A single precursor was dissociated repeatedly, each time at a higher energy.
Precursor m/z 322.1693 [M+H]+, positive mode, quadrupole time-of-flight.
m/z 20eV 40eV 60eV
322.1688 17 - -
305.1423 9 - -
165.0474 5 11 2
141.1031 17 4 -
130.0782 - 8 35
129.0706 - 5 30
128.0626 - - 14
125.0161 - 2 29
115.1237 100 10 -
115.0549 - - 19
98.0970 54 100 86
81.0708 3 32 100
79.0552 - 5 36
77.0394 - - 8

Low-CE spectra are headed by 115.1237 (C6H15N2+); high-CE spectra are headed by 81.0708 (C6H9+).
Propose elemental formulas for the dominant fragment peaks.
165.0474 C10H10Cl+, 141.1031 C7H13N2O+, 130.0782 C10H10+, 129.0706 C10H9+, 128.0626 C10H8+, 125.0161 C7H6Cl+, 115.1237 C6H15N2+, 115.0549 C9H7+
Chemical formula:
C17H24ClN3O
Assigned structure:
NC1CCCCC1NC(=O)NC1CC(c2ccc(Cl)cc2)C1
